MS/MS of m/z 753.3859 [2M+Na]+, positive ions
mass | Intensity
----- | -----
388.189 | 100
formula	C23H27NO3
fragments	388.189 C23H27NNaO3+
instrument	Bruker timsTOF Pro 2
collision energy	20 eV
ccs	272.3
